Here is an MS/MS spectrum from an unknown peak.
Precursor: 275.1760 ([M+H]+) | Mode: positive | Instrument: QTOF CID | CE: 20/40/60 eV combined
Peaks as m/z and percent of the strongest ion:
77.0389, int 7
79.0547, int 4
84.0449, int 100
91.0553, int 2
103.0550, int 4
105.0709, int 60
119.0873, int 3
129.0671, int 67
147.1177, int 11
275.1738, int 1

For [M+H]+ the neutral molecule weighs 275.1760 - 1.0073 = 274.1687.
There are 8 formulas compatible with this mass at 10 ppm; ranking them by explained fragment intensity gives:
C16H22N2O2 +2.2 ppm, 100%
C9H19FN8O +7.8 ppm, 98%
C9H22N8S -0.3 ppm, 68%
C13H23FN2O3 -2.0 ppm, 66%
C11H23ClN6 +5.3 ppm, 40%
Fragment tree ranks C16H22N2O2 first (+2.2 ppm, RDBE 7).
Working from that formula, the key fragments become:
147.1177 C11H15+, loss of C5H8N2O2
129.0671 C5H9N2O2+, loss of C11H14
105.0709 C8H9+, loss of C8H14N2O2
103.0550 C8H7+, loss of C8H16N2O2
84.0449 C4H6NO+, loss of C12H17NO
79.0547 C6H7+, loss of C10H16N2O2
77.0389 C6H5+, loss of C10H18N2O2; phenyl
Putative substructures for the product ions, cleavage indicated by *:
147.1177 *C(C)(C)Cc1ccccc1C
129.0671 *NC(=O)C1CCC(=O)N1
105.0709 *Cc1ccccc1C
103.0550 *Cc1ccccc1C
Hence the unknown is Cc1ccccc1CC(C)(C)NC(=O)C1CCC(=O)N1, corresponding to C16H22N2O2.
